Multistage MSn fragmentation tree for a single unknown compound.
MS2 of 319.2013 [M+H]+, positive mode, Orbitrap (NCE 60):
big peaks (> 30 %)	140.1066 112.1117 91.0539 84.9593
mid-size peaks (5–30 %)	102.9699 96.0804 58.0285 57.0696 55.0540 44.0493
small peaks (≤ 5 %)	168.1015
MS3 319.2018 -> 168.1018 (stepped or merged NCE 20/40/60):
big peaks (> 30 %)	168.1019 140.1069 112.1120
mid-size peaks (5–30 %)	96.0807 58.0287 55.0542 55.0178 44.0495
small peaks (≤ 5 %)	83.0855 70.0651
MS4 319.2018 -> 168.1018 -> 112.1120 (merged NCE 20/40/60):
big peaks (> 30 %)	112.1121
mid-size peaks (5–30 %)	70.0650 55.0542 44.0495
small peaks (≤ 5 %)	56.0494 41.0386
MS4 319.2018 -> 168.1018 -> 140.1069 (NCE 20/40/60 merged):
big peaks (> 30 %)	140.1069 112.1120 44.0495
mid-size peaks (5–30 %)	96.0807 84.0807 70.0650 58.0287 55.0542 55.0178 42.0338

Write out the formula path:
C18H27N2O3+ -(C9H13NO)-> C9H14NO2+ -(C2O2)-> C7H14N+
C18H27N2O3+ -(C9H13NO)-> C9H14NO2+ -(CO)-> C8H14NO+
Assigned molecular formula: C18H26N2O3
Propose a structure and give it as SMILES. CCOc1ccccc1CNC(=O)CN1CCCCCCC1=O
